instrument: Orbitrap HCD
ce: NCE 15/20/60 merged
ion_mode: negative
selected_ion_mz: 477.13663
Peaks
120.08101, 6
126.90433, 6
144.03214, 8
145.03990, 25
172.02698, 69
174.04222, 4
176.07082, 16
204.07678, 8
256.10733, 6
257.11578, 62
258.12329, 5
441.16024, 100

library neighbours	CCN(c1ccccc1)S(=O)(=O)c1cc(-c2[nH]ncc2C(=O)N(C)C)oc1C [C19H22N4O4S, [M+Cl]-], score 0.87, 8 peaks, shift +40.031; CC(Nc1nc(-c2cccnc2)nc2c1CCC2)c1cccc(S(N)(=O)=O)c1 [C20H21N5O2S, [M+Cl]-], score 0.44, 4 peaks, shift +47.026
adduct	[M+Cl]-
formula	C22H26N4O4S
fragments	441.16024 C22H25N4O4S-
neutral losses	ClH (hydrogen chloride) to 441.16024
smiles	Cc1ccc(N(C)S(=O)(=O)c2cc(-c3[nH]ncc3C(=O)N3CCCCC3)oc2C)cc1
name	N,2-DIMETHYL-N-(4-METHYLPHENYL)-5-[4-(PIPERIDINE-1-CARBONYL)-1H-PYRAZOL-5-YL]FURAN-3-SULFONAMIDE
